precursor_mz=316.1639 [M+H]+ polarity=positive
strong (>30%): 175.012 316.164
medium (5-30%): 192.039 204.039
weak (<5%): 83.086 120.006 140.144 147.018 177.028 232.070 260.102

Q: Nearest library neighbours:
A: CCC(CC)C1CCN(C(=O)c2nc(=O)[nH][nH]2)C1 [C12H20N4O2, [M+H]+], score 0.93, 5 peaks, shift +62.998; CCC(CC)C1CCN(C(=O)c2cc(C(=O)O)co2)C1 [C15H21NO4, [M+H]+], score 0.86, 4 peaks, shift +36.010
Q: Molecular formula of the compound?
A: C15H20F3N3O
Q: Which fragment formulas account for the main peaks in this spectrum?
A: 204.039 C7H5F3N3O+; 192.039 C6H5F3N3O+; 175.012 C6H2F3N2O+; 147.018 C5H2F3N2+
Q: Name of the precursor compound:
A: 5-(3-tert-butylpiperidine-1-carbonyl)-2-(trifluoromethyl)pyrimidine
Q: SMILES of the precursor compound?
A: CC(C)(C)C1CCCN(C(=O)c2cnc(C(F)(F)F)nc2)C1
Q: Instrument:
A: Bruker timsTOF Pro 2
Q: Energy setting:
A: 40 eV
Q: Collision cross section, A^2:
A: 174.8
